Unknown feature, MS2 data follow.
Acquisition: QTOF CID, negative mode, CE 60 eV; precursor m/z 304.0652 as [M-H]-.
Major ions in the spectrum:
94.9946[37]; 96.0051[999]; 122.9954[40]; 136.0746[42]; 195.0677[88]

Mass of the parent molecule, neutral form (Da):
305.0722
Determine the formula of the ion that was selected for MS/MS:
C15H14NO4S-
Fragment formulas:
96.0051 C5H4S-, 94.9946 C5H3S-
Deduce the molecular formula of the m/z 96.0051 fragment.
C5H4S-
Seeing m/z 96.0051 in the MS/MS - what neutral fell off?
C10H10NO4
Candidate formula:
C15H15NO4S
Rings/DBs:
9
Predicted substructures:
carboxylic acid, amide, methoxy, benzene ring, thiophene
Structural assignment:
COCc1cc(NC(=O)Cc2cccs2)cc(C(=O)O)c1
